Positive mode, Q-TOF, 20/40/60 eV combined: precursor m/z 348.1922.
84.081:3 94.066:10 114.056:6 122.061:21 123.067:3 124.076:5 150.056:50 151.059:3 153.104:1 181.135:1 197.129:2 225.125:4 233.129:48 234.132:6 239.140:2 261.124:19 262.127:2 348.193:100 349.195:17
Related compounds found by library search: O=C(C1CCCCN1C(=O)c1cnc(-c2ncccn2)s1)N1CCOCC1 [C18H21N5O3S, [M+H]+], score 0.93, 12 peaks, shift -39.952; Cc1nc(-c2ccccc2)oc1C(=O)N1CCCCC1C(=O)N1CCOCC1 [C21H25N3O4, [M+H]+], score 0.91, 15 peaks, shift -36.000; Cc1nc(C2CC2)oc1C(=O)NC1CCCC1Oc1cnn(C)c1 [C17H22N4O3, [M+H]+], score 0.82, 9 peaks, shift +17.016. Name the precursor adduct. [M+H]+. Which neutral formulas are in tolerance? C18H25N3O4 (+1.2 ppm), C15H26FN3O5 (-2.1 ppm), C11H22F5N7 (-2.2 ppm), C16H22FN7O (-5.9 ppm), C21H27ClFN (+9.6 ppm); 35 CHNOPSFCl formulas within 10 ppm. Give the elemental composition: C18H25N3O4. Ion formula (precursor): C18H26N3O4+. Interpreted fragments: 233.129 C13H17N2O2+, 150.056 C8H8NO2+, 122.061 C7H8NO+. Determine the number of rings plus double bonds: 8. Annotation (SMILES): Cc1nc(C2CC2)oc1C(=O)N1CCCCC1C(=O)N1CCOCC1. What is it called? 4-[1-(2-cyclopropyl-4-methyl-1,3-oxazole-5-carbonyl)piperidine-2-carbonyl]morpholine.
